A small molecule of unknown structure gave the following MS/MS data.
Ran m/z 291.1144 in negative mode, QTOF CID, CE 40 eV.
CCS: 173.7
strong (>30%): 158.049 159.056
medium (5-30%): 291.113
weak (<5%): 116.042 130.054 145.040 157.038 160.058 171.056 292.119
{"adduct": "[M-H]-", "precursor_ion": "C18H15N2O2-", "fragments": "159.056 C9H7N2O-, 158.049 C9H6N2O-", "formula": "C18H16N2O2", "smiles": "n1c(CCc2ccc3c(c2)CCO3)[nH]c(=O)c2ccccc12"}
